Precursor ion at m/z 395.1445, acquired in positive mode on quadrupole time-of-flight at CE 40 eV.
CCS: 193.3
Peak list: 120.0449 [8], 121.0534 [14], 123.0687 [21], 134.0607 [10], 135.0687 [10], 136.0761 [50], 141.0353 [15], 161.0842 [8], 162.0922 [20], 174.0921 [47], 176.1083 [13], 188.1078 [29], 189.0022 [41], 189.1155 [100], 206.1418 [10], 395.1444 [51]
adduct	[M+H]+
formula	C19H23FN2O4S
smiles	COc1ccc(S(=O)(=O)NCC2CCN(c3ccccc3OC)C2)c(F)c1
